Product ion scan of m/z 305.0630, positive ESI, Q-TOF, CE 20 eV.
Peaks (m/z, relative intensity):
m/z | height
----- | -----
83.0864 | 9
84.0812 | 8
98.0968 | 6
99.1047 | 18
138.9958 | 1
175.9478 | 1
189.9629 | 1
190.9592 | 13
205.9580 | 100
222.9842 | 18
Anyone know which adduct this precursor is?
[M+H]+
Main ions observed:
222.9842 C5H7N2O4S2+, 205.9580 C5H4NO4S2+, 190.9592 C4H3N2O3S2+, 99.1047 C6H13N+, 98.0968 C6H12N+, 84.0812 C5H10N+, 83.0864 C6H11+
Proposed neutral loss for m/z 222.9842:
C6H10
Which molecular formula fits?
C11H16N2O4S2
Substructure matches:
ester; methoxy; sulfonamide
Structure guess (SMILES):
CCC1(CNS(=O)(=O)c2csnc2C(=O)OC)CC1
